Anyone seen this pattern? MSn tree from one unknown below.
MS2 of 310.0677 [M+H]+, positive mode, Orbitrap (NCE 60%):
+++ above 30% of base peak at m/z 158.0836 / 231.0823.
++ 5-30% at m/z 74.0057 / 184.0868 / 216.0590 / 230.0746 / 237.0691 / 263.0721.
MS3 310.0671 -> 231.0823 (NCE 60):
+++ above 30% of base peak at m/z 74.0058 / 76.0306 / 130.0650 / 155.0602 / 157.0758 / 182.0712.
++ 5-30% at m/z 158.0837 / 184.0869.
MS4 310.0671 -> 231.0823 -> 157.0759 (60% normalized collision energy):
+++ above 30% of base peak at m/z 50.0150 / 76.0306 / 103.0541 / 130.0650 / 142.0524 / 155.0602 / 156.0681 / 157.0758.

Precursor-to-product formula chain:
C13H16N3O2S2+ -(CH3O2S)-> C12H13N3S+
Question: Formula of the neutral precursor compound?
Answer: C13H15N3O2S2
Question: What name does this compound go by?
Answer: N-(4-methanesulfonylphenyl)-5-methyl-2-(methylsulfanyl)pyrimidin-4-amine
Question: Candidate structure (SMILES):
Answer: CSc1ncc(C)c(Nc2ccc(S(C)(=O)=O)cc2)n1
